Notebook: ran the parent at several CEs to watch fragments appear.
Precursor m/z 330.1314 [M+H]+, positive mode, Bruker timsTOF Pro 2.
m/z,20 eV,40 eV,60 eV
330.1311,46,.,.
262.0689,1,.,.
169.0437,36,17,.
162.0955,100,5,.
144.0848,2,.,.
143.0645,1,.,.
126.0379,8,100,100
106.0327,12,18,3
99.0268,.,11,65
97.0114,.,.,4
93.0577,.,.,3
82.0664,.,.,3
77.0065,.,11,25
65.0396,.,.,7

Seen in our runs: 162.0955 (C7H16NOS+) tops the low-energy scan, 126.0379 (C6H8NS+) tops the high-energy scan.
FRAGMENTS: 169.0437 C7H9N2OS+; 162.0955 C7H16NOS+; 126.0379 C6H8NS+; 106.0327 C3H8NOS+; 99.0268 C5H7S+; 77.0065 C2H5OS+
FORMULA: C14H23N3O2S2
SMILES: CCc1cnc(CNC(=O)N2CCS(=O)C(C)(C)CC2)s1
NAME: N-[(5-ethyl-1,3-thiazol-2-yl)methyl]-7,7-dimethyl-1-oxo-1lambda4,4-thiazepane-4-carboxamide
